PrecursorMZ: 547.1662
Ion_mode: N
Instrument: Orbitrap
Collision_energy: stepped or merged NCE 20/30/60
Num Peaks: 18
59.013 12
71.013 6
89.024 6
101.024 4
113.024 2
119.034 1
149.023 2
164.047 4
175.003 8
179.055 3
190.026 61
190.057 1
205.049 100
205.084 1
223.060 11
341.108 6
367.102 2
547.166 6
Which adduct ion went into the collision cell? [M-H]-
Formula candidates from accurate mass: C23H32O15 (-1.2 ppm), C18H29N8O10P (-1.7 ppm), C21H25FN10O5S (+3.8 ppm), C27H29N6O3PS (-4.5 ppm); 303 CHNOPSFCl formulas within 5 ppm
Elemental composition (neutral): C23H32O15
Main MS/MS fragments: 341.108 C12H21O11-; 223.060 C11H11O5-; 205.049 C11H9O4-; 190.026 C10H6O4-; 101.024 C4H5O3-; 89.024 C3H5O3-; 71.013 C3H3O2-; 59.013 C2H3O2-
Identify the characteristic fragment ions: 113.024 = hexuronic-acid or hexose ring fragment; 59.013 = acetate or sugar cross-ring ion
Ontology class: Cinnamic acids and derivatives / Hydroxycinnamic acids and derivatives
Compound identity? Sibiricose A6
Structure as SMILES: COc1cc(C=CC(=O)OC2C(O)C(CO)OC2(CO)OC2OC(CO)C(O)C(O)C2O)cc(OC)c1O
Detected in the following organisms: Polygala tenuifolia, Polygala sibirica, Asemeia floribunda and others
